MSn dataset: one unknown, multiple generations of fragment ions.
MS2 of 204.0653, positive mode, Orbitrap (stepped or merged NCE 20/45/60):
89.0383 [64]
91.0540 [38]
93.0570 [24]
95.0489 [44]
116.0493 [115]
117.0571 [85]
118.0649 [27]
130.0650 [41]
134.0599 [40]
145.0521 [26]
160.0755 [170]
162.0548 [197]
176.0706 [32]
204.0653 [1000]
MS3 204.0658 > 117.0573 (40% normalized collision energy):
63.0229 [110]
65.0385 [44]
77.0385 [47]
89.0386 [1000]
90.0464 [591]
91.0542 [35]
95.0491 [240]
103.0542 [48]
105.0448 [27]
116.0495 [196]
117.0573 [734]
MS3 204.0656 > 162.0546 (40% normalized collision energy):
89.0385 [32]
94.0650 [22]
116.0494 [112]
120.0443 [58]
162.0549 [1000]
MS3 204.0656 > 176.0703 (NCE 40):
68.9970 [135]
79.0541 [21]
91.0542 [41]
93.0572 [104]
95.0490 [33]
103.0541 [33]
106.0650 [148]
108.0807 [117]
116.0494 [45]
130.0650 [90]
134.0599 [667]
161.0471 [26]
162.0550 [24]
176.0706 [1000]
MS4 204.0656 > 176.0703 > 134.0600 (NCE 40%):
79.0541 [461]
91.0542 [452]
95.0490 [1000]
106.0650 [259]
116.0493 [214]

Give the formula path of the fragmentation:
C11H10NO3+ -(C3H3O3)-> C8H7N+
C11H10NO3+ -(C2H2O)-> C9H8NO2+
C11H10NO3+ -(CO)-> C10H10NO2+ -(C2H2O)-> C8H8NO+
ADDUCT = [M+H]+
FORMULA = C11H9NO3
SMILES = Cn1c(C(=O)O)cc(=O)c2ccccc21
NAME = 1-Methyl-4-oxo-1,4-dihydroquinoline-2-carboxylic acid
